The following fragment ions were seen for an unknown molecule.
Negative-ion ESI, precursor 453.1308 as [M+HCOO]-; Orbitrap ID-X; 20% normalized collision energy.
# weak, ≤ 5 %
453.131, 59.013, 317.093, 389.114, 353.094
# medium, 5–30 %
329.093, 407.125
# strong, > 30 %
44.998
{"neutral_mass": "408.1340", "precursor_ion": "C22H26ClO8-", "fragments": "407.125 C21H24ClO6-, 329.093 C19H18ClO3-, 59.013 C2H3O2-", "neutral_losses": "CH2O2 (formic acid from the adduct) to 407.125", "formula": "C21H25ClO6", "rdbe": "9", "class": "Organooxygen compounds / Carbohydrates and carbohydrate conjugates", "groups": "alcohol; benzene ring; aryl chloride", "name": "Dapagliflozin", "smiles": "c1cc(Cc2cc(C3OC(CO)C(O)C(O)C3O)ccc2Cl)ccc1OCC"}
